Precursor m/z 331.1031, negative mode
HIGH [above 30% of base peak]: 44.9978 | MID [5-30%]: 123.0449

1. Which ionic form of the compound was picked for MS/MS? [M+HCOO]-
2. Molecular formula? C13H18O7
3. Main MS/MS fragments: 123.0449 C7H7O2-; 44.9978 CHO2-
4. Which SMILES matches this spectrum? OCc1ccc(OC2OC(CO)C(O)C(O)C2O)cc1
5. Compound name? Gastrodin
6. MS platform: Orbitrap ID-X
7. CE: 60% (normalized)
